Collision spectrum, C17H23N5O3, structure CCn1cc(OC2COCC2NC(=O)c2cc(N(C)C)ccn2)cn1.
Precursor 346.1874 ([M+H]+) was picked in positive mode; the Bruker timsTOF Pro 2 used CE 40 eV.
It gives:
121.0765 999
136.0997 75
148.0876 75
149.0716 65
149.1078 634
162.1138 140
166.0976 66
204.1137 85
